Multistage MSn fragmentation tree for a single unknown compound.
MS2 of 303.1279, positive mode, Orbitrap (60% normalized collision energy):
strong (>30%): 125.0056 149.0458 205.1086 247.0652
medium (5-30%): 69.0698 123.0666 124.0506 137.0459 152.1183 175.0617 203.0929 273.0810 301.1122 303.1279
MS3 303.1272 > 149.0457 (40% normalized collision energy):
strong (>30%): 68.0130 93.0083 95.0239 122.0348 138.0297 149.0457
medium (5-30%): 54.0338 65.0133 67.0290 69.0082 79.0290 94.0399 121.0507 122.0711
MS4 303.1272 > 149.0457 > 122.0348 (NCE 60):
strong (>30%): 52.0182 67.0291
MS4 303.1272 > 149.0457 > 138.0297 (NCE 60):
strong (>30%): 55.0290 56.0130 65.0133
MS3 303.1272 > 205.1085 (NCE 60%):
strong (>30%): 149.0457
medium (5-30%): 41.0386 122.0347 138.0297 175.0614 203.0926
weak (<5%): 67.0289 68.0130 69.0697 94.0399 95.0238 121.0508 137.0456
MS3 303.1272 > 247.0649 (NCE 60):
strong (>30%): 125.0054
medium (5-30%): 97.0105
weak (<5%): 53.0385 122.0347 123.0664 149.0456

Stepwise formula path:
C15H19N4OS+ -(C9H14S)-> C6H5N4O+ -(CHN)-> C5H4N3O+
C15H19N4OS+ -(C5H6S)-> C10H13N4O+
C15H19N4OS+ -(C4H8)-> C11H11N4OS+
Determine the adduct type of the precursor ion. [M+H]+. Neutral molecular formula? C15H18N4OS. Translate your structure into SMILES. C(=O)(Nc1cnc(N2CCCCC2)nc1)c1sccc1C. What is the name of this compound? 3-METHYL-N-[2-(PIPERIDIN-1-YL)PYRIMIDIN-5-YL]THIOPHENE-2-CARBOXAMIDE.
